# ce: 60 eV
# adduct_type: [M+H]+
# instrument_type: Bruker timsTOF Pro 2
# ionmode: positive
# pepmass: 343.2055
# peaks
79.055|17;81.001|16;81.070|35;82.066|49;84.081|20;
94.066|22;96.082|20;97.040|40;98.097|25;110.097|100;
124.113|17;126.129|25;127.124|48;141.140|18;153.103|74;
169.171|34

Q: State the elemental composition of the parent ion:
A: C17H31N2O3S+
Q: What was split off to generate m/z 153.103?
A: C9H18O2S
Q: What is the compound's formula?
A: C17H30N2O3S
Q: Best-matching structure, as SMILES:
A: C1C2CCC(CCN1C(=O)CC1(CS(C)(=O)=O)CC1)N2C(C)C
